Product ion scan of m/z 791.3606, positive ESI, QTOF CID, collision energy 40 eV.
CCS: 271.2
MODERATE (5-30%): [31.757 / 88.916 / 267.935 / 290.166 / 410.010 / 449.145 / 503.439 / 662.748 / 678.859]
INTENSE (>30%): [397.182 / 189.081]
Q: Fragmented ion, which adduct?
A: [2M+H]+
Q: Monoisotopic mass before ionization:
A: 395.1758
Q: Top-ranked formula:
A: C21H22FN5O2
Q: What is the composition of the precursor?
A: C42H45F2N10O4+
Q: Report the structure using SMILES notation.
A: Cn1ccnc1C(NC(=O)c1cc(N2CCOCC2)ccn1)c1ccccc1F
